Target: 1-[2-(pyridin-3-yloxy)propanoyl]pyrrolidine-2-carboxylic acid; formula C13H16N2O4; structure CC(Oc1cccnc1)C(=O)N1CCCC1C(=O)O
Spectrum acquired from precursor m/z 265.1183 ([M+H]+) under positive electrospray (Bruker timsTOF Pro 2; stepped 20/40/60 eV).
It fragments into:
265.1189 39 C13H17N2O4+
142.0871 18 C7H12NO2+
122.0607 3 C7H8NO+
96.0813 4 C6H10N+
96.0452 100 C5H6NO+
78.0342 2 C5H4N+
70.0655 16 C4H8N+
68.0500 3 C4H6N+
